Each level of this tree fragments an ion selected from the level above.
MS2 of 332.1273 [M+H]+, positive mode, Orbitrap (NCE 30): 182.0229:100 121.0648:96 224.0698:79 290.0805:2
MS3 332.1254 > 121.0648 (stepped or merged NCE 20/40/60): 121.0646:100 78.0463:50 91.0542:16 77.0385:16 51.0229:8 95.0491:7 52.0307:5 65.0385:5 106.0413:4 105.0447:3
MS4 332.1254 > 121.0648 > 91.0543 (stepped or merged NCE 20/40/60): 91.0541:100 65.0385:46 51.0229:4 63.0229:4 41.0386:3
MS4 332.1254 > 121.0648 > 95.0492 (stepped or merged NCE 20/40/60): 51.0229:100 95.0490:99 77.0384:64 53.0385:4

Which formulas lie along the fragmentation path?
C16H19ClN5O+ -(C8H10ClN5)-> C8H9O+ -(CH2O)-> C7H7+
C16H19ClN5O+ -(C8H10ClN5)-> C8H9O+ -(C2H2)-> C6H7O+
1. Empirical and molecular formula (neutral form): C16H18ClN5O
2. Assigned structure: COc1ccc(CNc2nc(Cl)nc3c2ncn3C(C)C)cc1
